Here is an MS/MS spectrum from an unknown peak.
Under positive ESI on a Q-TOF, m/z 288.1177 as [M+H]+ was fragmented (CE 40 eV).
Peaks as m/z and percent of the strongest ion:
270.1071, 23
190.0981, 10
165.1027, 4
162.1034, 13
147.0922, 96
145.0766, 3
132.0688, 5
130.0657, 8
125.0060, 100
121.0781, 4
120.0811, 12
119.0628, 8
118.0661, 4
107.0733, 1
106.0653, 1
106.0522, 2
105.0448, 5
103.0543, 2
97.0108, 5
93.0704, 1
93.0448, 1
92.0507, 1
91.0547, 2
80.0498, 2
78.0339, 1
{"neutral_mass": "287.1092", "precursor_ion": "C15H18N3OS+", "fragments": "270.1071 C15H16N3S+; 147.0922 C9H11N2+; 125.0060 C6H5OS+", "neutral_losses": "H2O (water) to 270.1071", "formula": "C15H17N3OS", "rdbe": "9", "groups": "amide, aniline nitrogen, pyridine, pyrrolidine, thiophene", "smiles": "Cc1ccsc1C(=O)Nc1ccc(N2CCCC2)cn1"}
